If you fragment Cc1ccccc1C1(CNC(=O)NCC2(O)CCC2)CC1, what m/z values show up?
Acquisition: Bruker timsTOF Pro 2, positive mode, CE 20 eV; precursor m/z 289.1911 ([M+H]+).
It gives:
MINOR (up to 5%): m/z 117.071
MODERATE (5 to 30%): m/z 289.191, 145.102, 127.087, 67.054
MAJOR (over 30%): m/z 271.181, 162.128, 102.092, 84.081
CCS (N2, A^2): 166.7
